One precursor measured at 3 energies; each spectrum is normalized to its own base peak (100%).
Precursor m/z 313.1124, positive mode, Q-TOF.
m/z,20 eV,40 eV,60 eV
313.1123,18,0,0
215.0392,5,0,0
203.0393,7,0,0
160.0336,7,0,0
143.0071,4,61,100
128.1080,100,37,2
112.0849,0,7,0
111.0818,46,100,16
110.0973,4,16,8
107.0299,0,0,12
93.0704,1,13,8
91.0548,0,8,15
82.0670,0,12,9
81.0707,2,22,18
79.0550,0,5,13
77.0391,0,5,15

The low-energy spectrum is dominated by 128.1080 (C7H14NO+), the high-energy spectrum by 143.0071 (C7H5ClF+).
1. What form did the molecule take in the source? [M+H]+
2. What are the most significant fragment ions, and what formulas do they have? 143.0071 C7H5ClF+, 128.1080 C7H14NO+, 111.0818 C7H11O+, 110.0973 C7H12N+, 107.0299 C7H4F+, 93.0704 C7H9+, 91.0548 C7H7+, 82.0670 C5H8N+
3. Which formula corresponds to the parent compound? C15H18ClFN2O2
4. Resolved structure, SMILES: O=C(NCc1c(F)cccc1Cl)NC1CC12CCOCC2
